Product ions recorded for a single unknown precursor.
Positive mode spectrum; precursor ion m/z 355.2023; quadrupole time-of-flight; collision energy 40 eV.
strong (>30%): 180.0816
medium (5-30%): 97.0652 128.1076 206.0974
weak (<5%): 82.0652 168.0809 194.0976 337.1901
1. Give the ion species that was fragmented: [M+H]+
2. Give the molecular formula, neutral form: C21H26N2O3
3. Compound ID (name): 4-({[3-(9H-carbazol-9-yl)-2-hydroxypropyl]amino}methyl)oxan-4-ol
4. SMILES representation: OC(CNCC1(O)CCOCC1)Cn1c2ccccc2c2ccccc21
